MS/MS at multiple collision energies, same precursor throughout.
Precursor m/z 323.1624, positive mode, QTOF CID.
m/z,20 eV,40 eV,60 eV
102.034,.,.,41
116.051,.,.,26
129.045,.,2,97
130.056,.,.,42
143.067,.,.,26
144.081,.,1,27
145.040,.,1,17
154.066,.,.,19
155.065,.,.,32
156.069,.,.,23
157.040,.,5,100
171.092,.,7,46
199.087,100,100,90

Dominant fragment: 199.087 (C12H11N2O+) at low energy, 157.040 (C9H5N2O+) at high energy.
- Ionized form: [M+H]+
- Assign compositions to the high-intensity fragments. 199.087 C12H11N2O+; 171.092 C11H11N2+; 157.040 C9H5N2O+; 156.069 C10H8N2+; 154.066 C11H8N+; 145.040 C8H5N2O+; 144.081 C10H10N+; 129.045 C8H5N2+
- MolecularFormula: C17H18N6O
- Name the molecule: 3-cyano-N-(5-cyclopropyl-1H-1,2,4-triazol-3-yl)-4-(pyrrolidin-1-yl)benzamide
- Assigned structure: N#Cc1cc(C(=O)Nc2n[nH]c(C3CC3)n2)ccc1N1CCCC1
